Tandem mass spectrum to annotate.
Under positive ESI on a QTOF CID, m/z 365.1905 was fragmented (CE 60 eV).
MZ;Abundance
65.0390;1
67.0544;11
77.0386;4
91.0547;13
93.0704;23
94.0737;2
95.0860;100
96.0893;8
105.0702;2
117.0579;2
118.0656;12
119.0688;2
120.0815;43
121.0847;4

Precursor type [M+H]+; M(neutral) = 365.1905 - 1.0073 = 364.1832 Da.
Mass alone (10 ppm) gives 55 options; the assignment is C19H28N2O3S, error +3.2 ppm, RDBE 7.
With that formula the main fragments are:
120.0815 C8H10N+, loss of C11H19NO3S
118.0656 C8H8N+, loss of C11H21NO3S
95.0860 C7H11+, loss of C12H18N2O3S
93.0704 C7H9+, loss of C12H20N2O3S
91.0547 C7H7+, loss of C12H22N2O3S; benzyl/tropylium
77.0386 C6H5+, loss of C13H24N2O3S; phenyl
67.0544 C5H7+, loss of C14H22N2O3S
Product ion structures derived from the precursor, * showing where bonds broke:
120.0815 *Cc1ccccc1CN*
118.0656 *Cc1ccccc1CN*
95.0860 *C1CC2CCC1C2
93.0704 *C1CC2CCC1C2
Formula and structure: C19H28N2O3S; c1(CNC(=O)C2CC3CCC2C3)ccccc1CS(=O)(=O)NC(C)C
